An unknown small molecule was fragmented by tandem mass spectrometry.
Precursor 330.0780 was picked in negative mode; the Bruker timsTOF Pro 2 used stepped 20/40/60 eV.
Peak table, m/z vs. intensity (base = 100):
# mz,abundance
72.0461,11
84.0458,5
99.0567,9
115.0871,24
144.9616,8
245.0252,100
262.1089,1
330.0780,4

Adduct [M-H]- -> M = 330.0780 + 1.0073 = 331.0853 Da
Of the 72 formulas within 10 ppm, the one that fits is C14H19Cl2N3O2 (-0.5 ppm, RDBE 6).
Assign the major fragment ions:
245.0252 C10H11Cl2N2O-, loss of C4H7NO
144.9616 C6H3Cl2-, loss of C8H15N3O2
115.0871 C5H11N2O-, loss of C9H7Cl2NO
99.0567 C4H7N2O-, loss of C10H11Cl2NO
84.0458 C4H6NO-, loss of C10H12Cl2N2O
72.0461 C3H6NO-, loss of C11H12Cl2N2O
Cleavage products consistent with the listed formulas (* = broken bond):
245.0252 *N(C)C(=O)NC(C)c1ccc(Cl)cc1Cl
144.9616 *c1ccc(Cl)cc1Cl
115.0871 *N(C)CCC(=O)NC
84.0458 *CCC(=O)NC
Which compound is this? 3-({[(1S)-1-(2,4-dichlorophenyl)ethyl]carbamoyl}(methyl)amino)-N-methylpropanamide, C14H19Cl2N3O2, SMILES CNC(=O)CCN(C)C(=O)NC(C)c1ccc(Cl)cc1Cl.
